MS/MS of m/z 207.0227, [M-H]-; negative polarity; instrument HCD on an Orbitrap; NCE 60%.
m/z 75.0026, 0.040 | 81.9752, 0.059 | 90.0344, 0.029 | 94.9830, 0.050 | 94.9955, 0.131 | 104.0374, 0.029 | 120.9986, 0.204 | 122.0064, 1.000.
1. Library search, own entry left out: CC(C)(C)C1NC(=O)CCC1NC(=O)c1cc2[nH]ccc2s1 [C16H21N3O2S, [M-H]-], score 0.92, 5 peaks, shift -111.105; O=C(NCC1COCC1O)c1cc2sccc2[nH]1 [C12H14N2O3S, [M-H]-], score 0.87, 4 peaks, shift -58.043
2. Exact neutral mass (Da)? 208.0306
3. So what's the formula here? C9H8N2O2S
4. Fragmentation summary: 81.9752 C3NS-
5. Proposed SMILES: Cc1nc(-c2c[nH]cc2C(=O)O)cs1
